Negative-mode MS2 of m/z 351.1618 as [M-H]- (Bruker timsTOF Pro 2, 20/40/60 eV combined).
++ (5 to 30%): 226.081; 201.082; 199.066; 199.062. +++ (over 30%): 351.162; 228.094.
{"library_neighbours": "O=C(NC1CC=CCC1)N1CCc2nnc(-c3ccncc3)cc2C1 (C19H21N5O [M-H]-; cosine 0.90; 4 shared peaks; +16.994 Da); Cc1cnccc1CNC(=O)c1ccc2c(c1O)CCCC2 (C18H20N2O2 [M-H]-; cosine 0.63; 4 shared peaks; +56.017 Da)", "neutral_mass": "352.1699", "formula": "C20H21FN4O", "fragments": "228.094 C13H11FN3-; 201.082 C12H10FN2-; 199.066 C12H8FN2-", "groups": "urea, benzene ring, aryl fluoride", "smiles": "O=C(NC1CC=CCC1)N1CCc2nnc(-c3ccc(F)cc3)cc2C1"}
